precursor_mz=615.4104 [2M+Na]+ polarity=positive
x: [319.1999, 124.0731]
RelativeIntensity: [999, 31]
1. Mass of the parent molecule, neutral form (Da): 296.2100
2. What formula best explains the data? C16H28N2O3
3. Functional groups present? alcohol, urea
4. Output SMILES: CCOC1CC(NC(=O)N(CCO)C2CC2)C12CCCC2
5. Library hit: 3-cyclopropyl-1-{3-ethoxyspiro[3.4]octan-1-yl}-3-(2-hydroxyethyl)urea
6. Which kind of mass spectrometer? Bruker timsTOF Pro 2
7. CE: 40 eV
8. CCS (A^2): 249.5
